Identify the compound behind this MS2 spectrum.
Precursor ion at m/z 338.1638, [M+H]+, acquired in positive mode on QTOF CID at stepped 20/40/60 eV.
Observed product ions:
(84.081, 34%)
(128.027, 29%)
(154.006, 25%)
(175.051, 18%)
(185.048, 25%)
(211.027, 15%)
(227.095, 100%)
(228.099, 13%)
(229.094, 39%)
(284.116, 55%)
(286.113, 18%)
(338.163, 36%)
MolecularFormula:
C17H24ClN3O2
Which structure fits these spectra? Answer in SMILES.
CC(C)N(C)C(=O)c1ccc(Cl)c(NC(=O)CNCC2CC2)c1
Which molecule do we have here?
4-chloro-3-{2-[(cyclopropylmethyl)amino]acetamido}-N-methyl-N-(propan-2-yl)benzamide
